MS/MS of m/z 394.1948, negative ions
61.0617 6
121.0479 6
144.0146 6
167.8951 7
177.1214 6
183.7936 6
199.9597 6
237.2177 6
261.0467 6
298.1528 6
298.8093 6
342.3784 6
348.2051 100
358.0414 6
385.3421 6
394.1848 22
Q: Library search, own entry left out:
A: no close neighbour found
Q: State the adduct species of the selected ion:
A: [M-H]-
Q: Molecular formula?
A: C20H27F2N3O3
Q: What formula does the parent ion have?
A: C20H26F2N3O3-
Q: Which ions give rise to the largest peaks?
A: 298.1528 C17H20N3O2-
Q: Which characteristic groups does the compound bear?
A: amide, tertiary amine, benzene ring, piperidine, aryl fluoride
Q: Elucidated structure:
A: O=C(CNC(=O)c1ccc(F)c(F)c1)NCC1(N2CCCCC2)CCOCC1
Q: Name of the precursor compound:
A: 2-[(3,4-difluorophenyl)formamido]-N-{[4-(piperidin-1-yl)oxan-4-yl]methyl}acetamide
Q: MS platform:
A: Bruker timsTOF Pro 2
Q: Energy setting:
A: stepped 20/40/60 eV
Q: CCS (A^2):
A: 195.6
